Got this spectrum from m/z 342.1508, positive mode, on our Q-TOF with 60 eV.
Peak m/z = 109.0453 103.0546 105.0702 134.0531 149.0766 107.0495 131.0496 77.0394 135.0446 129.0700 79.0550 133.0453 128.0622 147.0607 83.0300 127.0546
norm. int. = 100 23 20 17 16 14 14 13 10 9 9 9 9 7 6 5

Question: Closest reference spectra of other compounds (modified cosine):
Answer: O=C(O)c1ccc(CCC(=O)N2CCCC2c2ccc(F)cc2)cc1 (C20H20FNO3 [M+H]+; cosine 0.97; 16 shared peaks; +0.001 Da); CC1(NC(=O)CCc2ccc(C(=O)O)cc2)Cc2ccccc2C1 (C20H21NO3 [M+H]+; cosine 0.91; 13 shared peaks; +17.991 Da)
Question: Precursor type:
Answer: [M+H]+
Question: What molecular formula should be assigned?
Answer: C20H20FNO3
Question: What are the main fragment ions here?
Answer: 109.0453 C7H6F+; 105.0702 C8H9+; 103.0546 C8H7+
Question: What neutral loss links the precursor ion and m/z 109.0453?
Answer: C13H15NO3
Question: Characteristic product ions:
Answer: 109.0453 = fluorobenzyl
Question: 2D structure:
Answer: O=C(O)c1ccc(CCC(=O)N2CCCC2c2cccc(F)c2)cc1
